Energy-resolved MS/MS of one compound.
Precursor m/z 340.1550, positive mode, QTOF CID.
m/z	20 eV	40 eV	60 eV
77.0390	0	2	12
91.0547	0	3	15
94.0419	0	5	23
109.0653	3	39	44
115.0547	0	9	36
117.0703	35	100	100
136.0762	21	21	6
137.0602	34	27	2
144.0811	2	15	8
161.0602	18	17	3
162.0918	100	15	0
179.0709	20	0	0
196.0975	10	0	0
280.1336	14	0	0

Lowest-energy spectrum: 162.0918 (C10H12NO+) on top. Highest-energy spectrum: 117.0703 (C9H9+) on top.
adduct	[M+H]+
formula	C20H21NO4
smiles	COc1cccc(C(CC(=O)O)NC(=O)C2CCc3ccccc32)c1
